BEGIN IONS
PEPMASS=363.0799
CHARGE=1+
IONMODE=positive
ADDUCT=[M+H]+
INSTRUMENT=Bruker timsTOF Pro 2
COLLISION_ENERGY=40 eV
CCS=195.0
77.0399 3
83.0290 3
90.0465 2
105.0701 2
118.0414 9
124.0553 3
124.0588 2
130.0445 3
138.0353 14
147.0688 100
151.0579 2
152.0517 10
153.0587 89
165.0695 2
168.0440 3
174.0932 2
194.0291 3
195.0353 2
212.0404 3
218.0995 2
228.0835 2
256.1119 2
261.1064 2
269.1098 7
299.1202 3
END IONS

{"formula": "C17H15FN2O4S", "groups": "lactam, aniline nitrogen, sulfonamide, benzene ring, aryl fluoride", "smiles": "O=C1NCCc2ccc(S(=O)(=O)N3CCOc4cccc(F)c43)cc21"}
